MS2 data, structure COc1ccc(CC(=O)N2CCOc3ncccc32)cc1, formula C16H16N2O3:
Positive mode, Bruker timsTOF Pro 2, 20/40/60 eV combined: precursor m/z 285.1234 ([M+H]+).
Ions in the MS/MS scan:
77.0389  0.10 [C6H5+]
78.0340  0.09 [C5H4N+]
78.0463  0.08 [C6H6+]
91.0545  0.09 [C7H7+]
109.0764  0.10 [C6H9N2+]
121.0652  0.84 [C8H9O+]
137.0713  1.00 [C7H9N2O+]
285.1240  0.79 [C16H17N2O3+]
CCS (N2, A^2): 165.5
